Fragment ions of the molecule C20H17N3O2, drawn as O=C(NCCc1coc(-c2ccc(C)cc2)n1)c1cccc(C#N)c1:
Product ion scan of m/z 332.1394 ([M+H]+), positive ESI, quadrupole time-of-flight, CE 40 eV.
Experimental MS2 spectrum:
69.0336 | 0.178; 102.0340 | 0.098 = C7H4N+; 105.0702 | 0.070; 118.0655 | 1.000 = C8H8N+; 130.0292 | 0.291 = C8H4NO+; 131.0860 | 0.079; 158.0970 | 0.282 = C11H12N+; 186.0919 | 0.458 = C12H12NO+
Ion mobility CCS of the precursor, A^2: 184.6
